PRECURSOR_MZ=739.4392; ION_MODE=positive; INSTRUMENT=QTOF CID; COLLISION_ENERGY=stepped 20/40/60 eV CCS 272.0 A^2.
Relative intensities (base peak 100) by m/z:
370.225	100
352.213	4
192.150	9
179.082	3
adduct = [2M+H]+
precursor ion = C40H55N10O4+
fragments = 370.225 C20H28N5O2+; 352.213 C20H26N5O+; 192.150 C11H18N3+
formula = C20H27N5O2
rdbe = 10
smiles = c1nc(N)cc(C)c1C1CCN(C(=O)c2n[nH]c3c2CC(C)OC3C)CC1
